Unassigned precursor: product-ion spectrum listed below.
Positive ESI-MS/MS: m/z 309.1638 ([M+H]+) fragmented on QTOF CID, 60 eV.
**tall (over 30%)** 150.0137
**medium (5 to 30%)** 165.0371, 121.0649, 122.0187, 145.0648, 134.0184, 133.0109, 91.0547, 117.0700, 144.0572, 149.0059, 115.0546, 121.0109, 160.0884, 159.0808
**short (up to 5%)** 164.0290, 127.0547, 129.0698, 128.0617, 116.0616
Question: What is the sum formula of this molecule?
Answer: C16H24N2O2S
Question: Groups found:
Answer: amide, methoxy, secondary amine, thioether, benzene ring
Question: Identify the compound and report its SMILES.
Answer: CCN(C)C(=O)CNC1CCCSc2ccc(OC)cc21
